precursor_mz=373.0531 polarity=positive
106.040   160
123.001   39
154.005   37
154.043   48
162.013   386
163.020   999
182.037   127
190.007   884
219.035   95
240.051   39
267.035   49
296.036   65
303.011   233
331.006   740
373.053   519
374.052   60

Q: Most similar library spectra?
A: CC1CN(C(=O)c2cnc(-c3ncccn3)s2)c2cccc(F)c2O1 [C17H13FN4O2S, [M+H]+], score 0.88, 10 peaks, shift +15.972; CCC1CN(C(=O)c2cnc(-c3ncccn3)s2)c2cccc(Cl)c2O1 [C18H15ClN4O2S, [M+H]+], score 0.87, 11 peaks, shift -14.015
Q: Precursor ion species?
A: [M+H]+
Q: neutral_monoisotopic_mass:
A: 372.0448
Q: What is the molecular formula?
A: C17H13ClN4O2S
Q: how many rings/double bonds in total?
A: 13
Q: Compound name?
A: 8-chloro-2-methyl-4-[2-(pyrimidin-2-yl)-1,3-thiazole-5-carbonyl]-3,4-dihydro-2H-1,4-benzoxazine
Q: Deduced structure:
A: CC1CN(C(=O)c2cnc(-c3ncccn3)s2)c2cccc(Cl)c2O1
Q: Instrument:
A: Bruker timsTOF Pro 2
Q: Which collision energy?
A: 40 eV
Q: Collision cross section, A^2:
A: 183.7
